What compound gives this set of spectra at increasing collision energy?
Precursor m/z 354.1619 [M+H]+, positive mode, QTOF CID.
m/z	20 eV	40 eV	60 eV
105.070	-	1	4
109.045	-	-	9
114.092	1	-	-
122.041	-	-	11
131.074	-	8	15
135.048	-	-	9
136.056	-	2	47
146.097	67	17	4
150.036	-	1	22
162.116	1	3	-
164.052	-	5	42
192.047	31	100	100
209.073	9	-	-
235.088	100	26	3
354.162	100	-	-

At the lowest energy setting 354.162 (C20H21FN3O2+) is the base peak; at the highest, 192.047 (C10H7FNO2+) is.
FRAGMENTS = 235.088 C12H12FN2O2+, 192.047 C10H7FNO2+, 164.052 C9H7FNO+, 150.036 C8H5FNO+, 136.056 C8H7FN+, 122.041 C7H5FN+
FORMULA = C20H20FN3O2
SMILES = CN1CCN(C(=O)c2cc3c(cc2F)NC(=O)CC3)Cc2ccccc21
